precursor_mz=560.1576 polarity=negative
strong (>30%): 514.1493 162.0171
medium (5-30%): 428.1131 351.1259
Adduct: [M+HCOO]-
Neutral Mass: 515.1587
Formula: C27H25ClF3N3O2
Fragments: 514.1493 C27H24ClF3N3O2-, 351.1259 C21H20ClN2O-, 162.0171 C6H3F3NO-
Class: Stilbenes
Smiles: CC(NC(=O)C(C)(C)Oc1ccc(C(F)(F)F)cn1)C(Cc1ccc(Cl)cc1)c1cccc(C#N)c1
Instrument: Orbitrap ID-X
Collision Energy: NCE 15%
